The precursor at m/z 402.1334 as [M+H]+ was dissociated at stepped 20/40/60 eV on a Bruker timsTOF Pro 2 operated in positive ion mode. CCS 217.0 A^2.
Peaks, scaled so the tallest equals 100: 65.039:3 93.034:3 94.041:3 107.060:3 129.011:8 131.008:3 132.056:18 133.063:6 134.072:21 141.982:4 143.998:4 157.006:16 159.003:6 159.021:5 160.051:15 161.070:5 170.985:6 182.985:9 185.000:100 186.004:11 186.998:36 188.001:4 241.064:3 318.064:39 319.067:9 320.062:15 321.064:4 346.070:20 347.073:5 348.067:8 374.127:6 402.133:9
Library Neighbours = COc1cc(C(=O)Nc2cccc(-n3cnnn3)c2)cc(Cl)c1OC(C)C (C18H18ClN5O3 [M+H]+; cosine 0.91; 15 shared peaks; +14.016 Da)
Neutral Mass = 401.1255
Formula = C19H20ClN5O3
Precursor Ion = C19H21ClN5O3+
Fragments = 346.070 C15H13ClN5O3+; 185.000 C8H6ClO3+; 157.006 C7H6ClO2+
Groups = amide, methoxy, benzene ring, aryl chloride
Smiles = COc1cc(C(=O)Nc2ccc(-n3cnnn3)cc2)cc(Cl)c1OCC(C)C
